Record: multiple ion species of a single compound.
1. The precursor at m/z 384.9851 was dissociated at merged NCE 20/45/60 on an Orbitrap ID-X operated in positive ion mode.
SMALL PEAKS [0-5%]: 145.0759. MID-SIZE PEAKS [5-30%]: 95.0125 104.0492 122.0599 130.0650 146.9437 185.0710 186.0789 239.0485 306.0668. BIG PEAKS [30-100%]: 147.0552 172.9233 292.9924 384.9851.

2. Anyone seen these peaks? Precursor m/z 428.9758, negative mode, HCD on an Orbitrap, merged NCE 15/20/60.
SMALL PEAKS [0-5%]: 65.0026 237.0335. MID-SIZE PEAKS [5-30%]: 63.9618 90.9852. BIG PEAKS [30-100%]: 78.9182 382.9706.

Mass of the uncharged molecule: 383.9778 from 384.9851 as [M+H]+; 383.9776 from 428.9758 as [M+HCOO]-.
Question: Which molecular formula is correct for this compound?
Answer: C14H13BrN2O4S
Question: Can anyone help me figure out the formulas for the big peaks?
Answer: from the [M+H]+ precursor, 292.9924 C12H10BrN2O2+, 239.0485 C10H11N2O3S+, 185.0710 C11H9N2O+, 172.9233 C5H2BrO2+, 147.0552 C8H7N2O+
Question: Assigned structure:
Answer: N(C(=O)c1ccc(Br)o1)c1cccc(N2CCCS2(=O)=O)c1
